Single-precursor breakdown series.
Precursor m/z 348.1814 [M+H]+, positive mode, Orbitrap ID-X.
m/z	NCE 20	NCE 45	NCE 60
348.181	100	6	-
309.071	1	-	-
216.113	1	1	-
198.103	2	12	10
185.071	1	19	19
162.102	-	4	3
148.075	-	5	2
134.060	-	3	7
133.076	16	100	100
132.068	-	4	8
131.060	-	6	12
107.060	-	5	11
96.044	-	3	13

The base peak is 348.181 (C20H22N5O+) when the collision energy is low and 133.076 (C8H9N2+) when it is high.
1. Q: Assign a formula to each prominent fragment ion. 198.103 C12H12N3+; 185.071 C11H9N2O+; 133.076 C8H9N2+; 131.060 C8H7N2+; 107.060 C6H7N2+; 96.044 C5H6NO+
2. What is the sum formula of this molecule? C20H21N5O
3. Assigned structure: CN(C(=O)c1ccc(Cn2ccnc2)cc1)C1CN(c2ccccn2)C1
